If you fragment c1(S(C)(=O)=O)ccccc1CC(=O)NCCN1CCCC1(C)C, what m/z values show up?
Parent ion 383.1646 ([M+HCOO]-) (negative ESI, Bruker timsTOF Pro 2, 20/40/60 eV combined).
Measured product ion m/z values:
major (above 30% of base peak):
169.032 [C8H9O2S-]	337.158 [C17H25N2O3S-]	347.150
moderate (5-30%):
63.963 [O2S-]	78.986 [CH3O2S-]	96.047 [C5H6NO-]	164.073	170.074	256.080	347.159
minor (below 5%):
171.038	182.071	309.173
